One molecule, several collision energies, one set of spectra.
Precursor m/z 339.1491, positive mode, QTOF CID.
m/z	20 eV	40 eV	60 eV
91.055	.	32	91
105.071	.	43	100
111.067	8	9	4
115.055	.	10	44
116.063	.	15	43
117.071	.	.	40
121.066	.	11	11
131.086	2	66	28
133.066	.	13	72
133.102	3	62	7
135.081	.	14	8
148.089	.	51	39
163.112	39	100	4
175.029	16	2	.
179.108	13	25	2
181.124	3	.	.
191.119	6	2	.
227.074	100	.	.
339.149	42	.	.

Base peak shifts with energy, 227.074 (C11H15O3S+) first, then 105.071 (C8H9+) at the top of the ramp.
Adduct	[M+H]+
Fragments	227.074 C11H15O3S+; 163.112 C11H15O+; 133.102 C10H13+; 131.086 C10H11+; 121.066 C8H9O+; 117.071 C9H9+; 105.071 C8H9+; 91.055 C7H7+
Formula	C15H22N4O3S
Smiles	CC(C)c1cc(S(=O)(=O)N(C)Cc2nnc[nH]2)c(C)cc1OC
